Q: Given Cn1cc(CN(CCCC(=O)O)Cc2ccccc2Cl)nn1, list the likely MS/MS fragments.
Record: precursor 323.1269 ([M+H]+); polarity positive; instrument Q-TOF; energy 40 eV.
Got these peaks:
68.0494 6 C4H6N+
87.0443 3 C4H7O2+
97.0764 9
125.0157 100 C7H6Cl+
154.0424 2 C8H9ClN+
240.0790 3 C12H15ClNO2+
